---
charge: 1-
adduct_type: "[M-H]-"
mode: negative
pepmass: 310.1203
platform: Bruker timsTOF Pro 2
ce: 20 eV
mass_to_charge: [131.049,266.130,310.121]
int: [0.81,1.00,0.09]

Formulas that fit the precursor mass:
C17H17N3O3 (+1.9 ppm), C15H22NO4P (-3.4 ppm), C12H18ClN7O (+4.6 ppm), C12H26ClN3S2 (+6.1 ppm), C15H16F3N3O (+9.7 ppm); 37 CHNOPSFCl formulas within 10 ppm
Elemental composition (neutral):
C17H17N3O3
Assign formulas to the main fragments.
266.130 C16H16N3O-; 131.049 C9H7O-
Elucidated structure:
COCc1cccc(CNc2ccc3[nH]nc(C(=O)O)c3c2)c1
